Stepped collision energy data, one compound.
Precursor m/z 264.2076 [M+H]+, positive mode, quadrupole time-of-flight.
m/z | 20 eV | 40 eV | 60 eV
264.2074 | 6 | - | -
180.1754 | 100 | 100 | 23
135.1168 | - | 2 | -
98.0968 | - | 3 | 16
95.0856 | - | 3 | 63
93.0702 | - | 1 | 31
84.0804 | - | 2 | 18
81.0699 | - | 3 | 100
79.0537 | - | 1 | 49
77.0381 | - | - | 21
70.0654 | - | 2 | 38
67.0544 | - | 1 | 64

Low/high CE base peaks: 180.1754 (C12H22N+) / 81.0699 (C6H9+).
Major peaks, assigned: 180.1754 C12H22N+, 98.0968 C6H12N+, 95.0856 C7H11+, 93.0702 C7H9+, 84.0804 C5H10N+, 81.0699 C6H9+, 79.0537 C6H7+, 77.0381 C6H5+. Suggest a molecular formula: C15H25N3O. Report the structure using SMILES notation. Cc1nnc(CN2CCCC3(CCCCCC3)C2)o1.
